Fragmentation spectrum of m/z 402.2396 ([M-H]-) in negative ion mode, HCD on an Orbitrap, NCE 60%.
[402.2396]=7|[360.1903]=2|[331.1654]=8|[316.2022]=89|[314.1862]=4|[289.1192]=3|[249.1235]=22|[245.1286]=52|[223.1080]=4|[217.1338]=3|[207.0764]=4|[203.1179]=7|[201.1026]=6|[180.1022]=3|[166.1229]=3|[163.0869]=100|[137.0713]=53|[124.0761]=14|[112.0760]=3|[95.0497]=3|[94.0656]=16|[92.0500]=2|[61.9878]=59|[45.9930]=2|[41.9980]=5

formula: C22H33N3O4
fragments: 331.1654 C18H23N2O4-; 316.2022 C18H26N3O2-; 249.1235 C13H17N2O3-; 245.1286 C14H17N2O2-; 163.0869 C9H11N2O-; 137.0713 C7H9N2O-; 124.0761 C7H10NO-; 94.0656 C6H8N-
name: PROPAN-2-YL 2,4-DIMETHYL-5-{4-[2-OXO-2-(PYRROLIDIN-1-YL)ETHYL]PIPERIDINE-1-CARBONYL}-1H-PYRROLE-3-CARBOXYLATE
smiles: O(C(=O)c1c(C)[nH]c(C(=O)N2CCC(CC(=O)N3CCCC3)CC2)c1C)C(C)C
